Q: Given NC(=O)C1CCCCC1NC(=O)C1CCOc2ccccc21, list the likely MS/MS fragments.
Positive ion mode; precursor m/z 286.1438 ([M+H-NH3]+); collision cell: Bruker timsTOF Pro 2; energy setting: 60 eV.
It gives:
High (>30%): [79.0546 [C6H7+],81.0703 [C6H9+],105.0704 [C8H9+]]
Mid (5-30%): [77.0388 [C6H5+],103.0547 [C8H7+],109.0649 [C7H9O+],133.0656 [C9H9O+]]
Low (<5%): [91.0544 [C7H7+],126.0916 [C7H12NO+]]
Ion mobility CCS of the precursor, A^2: 166.4
